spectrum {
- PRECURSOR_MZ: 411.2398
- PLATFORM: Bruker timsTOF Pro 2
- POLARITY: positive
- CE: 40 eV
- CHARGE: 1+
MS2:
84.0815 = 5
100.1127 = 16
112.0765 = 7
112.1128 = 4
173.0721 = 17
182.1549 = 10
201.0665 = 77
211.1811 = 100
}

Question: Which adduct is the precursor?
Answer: [M+H]+
Question: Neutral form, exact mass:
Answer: 410.2318
Question: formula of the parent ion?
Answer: C23H31N4O3+
Question: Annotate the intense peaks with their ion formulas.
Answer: 211.1811 C12H23N2O+; 201.0665 C11H9N2O2+; 182.1549 C11H20NO+; 173.0721 C10H9N2O+; 112.1128 C7H14N+; 112.0765 C6H10NO+; 100.1127 C6H14N+; 84.0815 C5H10N+
Question: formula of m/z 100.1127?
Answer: C6H14N+
Question: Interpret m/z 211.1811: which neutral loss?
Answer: C11H8N2O2
Question: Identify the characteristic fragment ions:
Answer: 84.0815 = tetrahydropyridinium (piperidine type)
Question: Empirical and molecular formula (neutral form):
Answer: C23H30N4O3
Question: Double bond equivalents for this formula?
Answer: 11
Question: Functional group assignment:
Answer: amide, benzene ring, piperidine, pyrimidine
Question: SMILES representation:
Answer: O=C(CCc1nc2ccccc2c(=O)[nH]1)N1CCC(C(=O)N2CCCCCC2)CC1
